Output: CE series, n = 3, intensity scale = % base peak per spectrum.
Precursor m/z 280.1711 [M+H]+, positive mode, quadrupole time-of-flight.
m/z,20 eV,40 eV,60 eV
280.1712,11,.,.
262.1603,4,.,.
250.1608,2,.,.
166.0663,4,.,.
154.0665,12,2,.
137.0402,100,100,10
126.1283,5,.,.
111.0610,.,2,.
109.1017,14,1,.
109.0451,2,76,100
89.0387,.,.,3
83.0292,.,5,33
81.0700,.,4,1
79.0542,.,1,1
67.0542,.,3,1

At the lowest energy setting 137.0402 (C8H6FO+) is the base peak; at the highest, 109.0451 (C7H6F+) is.
{"fragments": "154.0665 C8H9FNO+, 137.0402 C8H6FO+, 109.1017 C8H13+, 109.0451 C7H6F+", "formula": "C16H22FNO2", "smiles": "Cc1ccc(F)cc1C(=O)NCCC1CCOC(C)C1"}
